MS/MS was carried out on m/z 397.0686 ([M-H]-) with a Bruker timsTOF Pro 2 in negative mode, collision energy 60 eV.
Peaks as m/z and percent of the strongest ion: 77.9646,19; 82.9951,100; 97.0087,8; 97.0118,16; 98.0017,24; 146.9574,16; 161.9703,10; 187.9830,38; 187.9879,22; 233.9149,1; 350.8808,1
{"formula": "C17H19FN2O4S2", "fragments": "146.9574 C4H3O2S2-; 82.9951 C4H3S-; 77.9646 NO2S-", "rdbe": "9", "smiles": "c1csc(S(=O)(=O)NC2CCN(C(C(=O)O)c3ccccc3F)CC2)c1"}
